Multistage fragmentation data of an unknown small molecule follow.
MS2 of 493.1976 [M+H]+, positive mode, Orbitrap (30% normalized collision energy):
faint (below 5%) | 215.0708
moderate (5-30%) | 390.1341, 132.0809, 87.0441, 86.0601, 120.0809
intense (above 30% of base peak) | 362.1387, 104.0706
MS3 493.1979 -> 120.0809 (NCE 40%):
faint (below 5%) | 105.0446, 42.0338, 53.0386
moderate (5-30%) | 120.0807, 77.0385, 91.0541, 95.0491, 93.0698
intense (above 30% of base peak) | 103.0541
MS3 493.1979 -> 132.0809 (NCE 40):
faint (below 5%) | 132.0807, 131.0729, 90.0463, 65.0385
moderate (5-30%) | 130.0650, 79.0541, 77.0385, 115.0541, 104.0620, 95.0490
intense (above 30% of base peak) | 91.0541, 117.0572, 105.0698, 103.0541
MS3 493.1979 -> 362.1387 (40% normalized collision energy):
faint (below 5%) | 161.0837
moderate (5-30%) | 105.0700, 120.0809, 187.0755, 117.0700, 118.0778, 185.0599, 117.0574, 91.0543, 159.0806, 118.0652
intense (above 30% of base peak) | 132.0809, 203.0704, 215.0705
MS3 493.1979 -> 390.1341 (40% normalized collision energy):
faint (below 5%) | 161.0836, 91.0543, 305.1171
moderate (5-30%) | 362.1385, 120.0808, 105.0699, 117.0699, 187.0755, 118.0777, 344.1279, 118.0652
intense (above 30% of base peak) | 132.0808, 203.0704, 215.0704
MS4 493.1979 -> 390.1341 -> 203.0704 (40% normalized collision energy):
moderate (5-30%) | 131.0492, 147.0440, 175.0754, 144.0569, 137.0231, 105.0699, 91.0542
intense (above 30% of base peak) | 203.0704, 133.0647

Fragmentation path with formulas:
C27H29N2O7+ -(C19H19NO7)-> C8H10N+
C27H29N2O7+ -(C18H19NO7)-> C9H10N+
C27H29N2O7+ -(C5H9NO3)-> C22H20NO4+
C27H29N2O7+ -(C4H9NO2)-> C23H20NO5+ -(C11H9NO2)-> C12H11O3+
{"formula": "C27H28N2O7", "smiles": "O=C(O)CCCNC(=O)C(Cc1ccccc1)NC(=O)COc1ccc2c3c(c(=O)oc2c1)CCC3"}
